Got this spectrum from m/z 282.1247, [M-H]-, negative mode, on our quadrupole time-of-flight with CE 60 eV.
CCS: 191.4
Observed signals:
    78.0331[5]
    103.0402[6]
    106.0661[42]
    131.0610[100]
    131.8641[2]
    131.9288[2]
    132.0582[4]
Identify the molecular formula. C16H17N3O2
Substructure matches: amide; benzene ring; pyridine
Annotation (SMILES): Cc1cccc(NC(=O)CCc2ccncc2)c1C(N)=O
